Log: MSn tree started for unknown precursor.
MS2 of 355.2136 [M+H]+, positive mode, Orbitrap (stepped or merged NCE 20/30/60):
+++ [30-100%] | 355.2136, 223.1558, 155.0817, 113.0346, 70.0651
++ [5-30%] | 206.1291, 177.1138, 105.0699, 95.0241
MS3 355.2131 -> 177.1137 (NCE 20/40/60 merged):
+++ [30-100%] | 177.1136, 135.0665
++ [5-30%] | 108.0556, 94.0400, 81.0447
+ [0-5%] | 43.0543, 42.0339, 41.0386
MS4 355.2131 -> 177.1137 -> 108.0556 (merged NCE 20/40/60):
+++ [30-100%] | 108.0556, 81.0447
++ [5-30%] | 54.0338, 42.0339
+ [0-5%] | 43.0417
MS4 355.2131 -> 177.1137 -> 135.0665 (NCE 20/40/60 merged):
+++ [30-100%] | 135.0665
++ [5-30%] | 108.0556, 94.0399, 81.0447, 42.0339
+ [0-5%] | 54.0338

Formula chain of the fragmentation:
C20H27N4O2+ -(C11H14O2)-> C9H13N4+ -(C4H7N)-> C5H6N3+
C20H27N4O2+ -(C11H14O2)-> C9H13N4+ -(C3H6)-> C6H7N4+
Which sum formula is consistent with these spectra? C20H26N4O2
Structure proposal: CC(C)n1cnc(C(=O)NC2CCN(C(=O)CCc3ccccc3)C2)c1
